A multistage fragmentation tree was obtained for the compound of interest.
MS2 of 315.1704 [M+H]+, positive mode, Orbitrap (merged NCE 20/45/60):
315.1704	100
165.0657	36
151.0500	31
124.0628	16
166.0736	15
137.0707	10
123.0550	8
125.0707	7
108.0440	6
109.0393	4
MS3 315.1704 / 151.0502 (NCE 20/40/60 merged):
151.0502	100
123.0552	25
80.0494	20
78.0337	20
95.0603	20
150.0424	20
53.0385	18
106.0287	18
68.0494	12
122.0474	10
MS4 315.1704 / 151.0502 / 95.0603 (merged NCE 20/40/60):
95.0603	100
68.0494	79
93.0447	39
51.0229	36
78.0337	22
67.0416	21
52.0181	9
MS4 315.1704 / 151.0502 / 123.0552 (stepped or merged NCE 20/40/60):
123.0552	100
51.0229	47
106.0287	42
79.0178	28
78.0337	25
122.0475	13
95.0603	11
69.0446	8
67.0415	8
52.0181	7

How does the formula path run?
C18H23N2O3+, minus C11H16O gives C7H7N2O2+, minus C2O2 gives C5H7N2+
C18H23N2O3+, minus C11H16O gives C7H7N2O2+, minus CO gives C6H7N2O+
Formula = C18H22N2O3
Name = 2-(4-tert-butylphenoxy)-N-(6-methoxypyridin-3-yl)acetamide
Smiles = COc1ccc(NC(=O)COc2ccc(C(C)(C)C)cc2)cn1
